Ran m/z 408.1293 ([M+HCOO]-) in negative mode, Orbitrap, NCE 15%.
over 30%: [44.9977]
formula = C17H16F3N5O
rdbe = 11
smiles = O=C(c1cnc2ccccn12)N1CCC(n2ccc(C(F)(F)F)n2)CC1
